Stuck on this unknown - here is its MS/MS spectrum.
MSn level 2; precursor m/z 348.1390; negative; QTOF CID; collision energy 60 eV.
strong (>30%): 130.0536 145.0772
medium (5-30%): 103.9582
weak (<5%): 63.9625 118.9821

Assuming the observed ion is [M-H]-, M is 348.1390 + 1.0073 = 349.1463 Da.
formula_candidates=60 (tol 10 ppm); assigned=C17H23N3O3S; error=+0.8 ppm; rdbe=8
Going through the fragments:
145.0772 C9H9N2-, loss of C8H13NO3S
130.0536 C8H6N2-, loss of C9H16NO3S
118.9821 C3H3O3S-, loss of C14H19N3
103.9582 C2O3S-, loss of C15H22N3
63.9625 O2S-, loss of C17H22N3O
Fragment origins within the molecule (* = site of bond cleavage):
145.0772 *n1c(CC)nc2ccccc21
130.0536 *Cc1nc2ccccc2n1*
118.9821 *C(=O)CS(C)(=O)=O
103.9582 *C(=O)CS(*)(=O)=O
Taken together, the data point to CCc1nc2ccccc2n1C1CCN(C(=O)CS(C)(=O)=O)CC1 (C17H23N3O3S).
